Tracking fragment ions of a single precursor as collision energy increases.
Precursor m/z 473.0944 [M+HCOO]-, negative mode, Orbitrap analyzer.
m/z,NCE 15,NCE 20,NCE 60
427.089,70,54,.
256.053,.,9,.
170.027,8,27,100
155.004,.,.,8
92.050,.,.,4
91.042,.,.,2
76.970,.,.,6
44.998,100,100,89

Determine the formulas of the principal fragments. 427.089 C22H20ClN2O3S-
Molecular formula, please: C22H21ClN2O3S
Identify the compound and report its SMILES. O=S(C)(=O)N(Cc1ccc(C(=O)NCc2ccccc2Cl)cc1)c1ccccc1
Common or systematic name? N-(2-chlorobenzyl)-4-{[(methylsulfonyl)anilino]methyl}benzamide
